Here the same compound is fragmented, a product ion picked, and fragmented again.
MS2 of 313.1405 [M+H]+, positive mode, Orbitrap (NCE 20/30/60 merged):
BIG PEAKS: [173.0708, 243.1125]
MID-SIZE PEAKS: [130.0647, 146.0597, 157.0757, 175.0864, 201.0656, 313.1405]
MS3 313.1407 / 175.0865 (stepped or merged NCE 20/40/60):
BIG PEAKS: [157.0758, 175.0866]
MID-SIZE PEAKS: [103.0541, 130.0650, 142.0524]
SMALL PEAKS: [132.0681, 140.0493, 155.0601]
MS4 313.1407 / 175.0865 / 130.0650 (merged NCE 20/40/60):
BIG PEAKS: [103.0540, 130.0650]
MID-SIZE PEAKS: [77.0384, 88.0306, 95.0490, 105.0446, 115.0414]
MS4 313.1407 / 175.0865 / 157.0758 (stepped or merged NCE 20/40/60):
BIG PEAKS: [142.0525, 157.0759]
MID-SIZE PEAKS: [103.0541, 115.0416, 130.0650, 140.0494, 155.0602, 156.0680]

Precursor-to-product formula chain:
C15H17N6O2+, minus C5H6N4O gives C10H11N2O+, minus CH3NO gives C9H8N+
C15H17N6O2+, minus C5H6N4O gives C10H11N2O+, minus H2O gives C10H9N2+
Candidate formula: C15H16N6O2
Write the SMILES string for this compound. Cc1cc(=O)[nH]c2cc(NC(=O)CCCn3cnnn3)ccc12
